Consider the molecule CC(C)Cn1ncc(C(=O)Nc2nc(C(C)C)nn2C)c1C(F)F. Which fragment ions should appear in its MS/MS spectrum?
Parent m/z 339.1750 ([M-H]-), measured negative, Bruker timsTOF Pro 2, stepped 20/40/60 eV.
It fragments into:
-----
106.067 3,
133.077 4 = C8H9N2-,
151.063 4 = C6H7N4O-,
153.083 3 = C8H10FN2-,
173.091 12 = C8H11F2N2-,
188.094 10,
228.113 2,
244.157 11,
271.169 41,
292.159 10 = C14H19FN5O-,
299.163 10 = C15H19N6O-,
339.176 100 = C15H21F2N6O-
-----
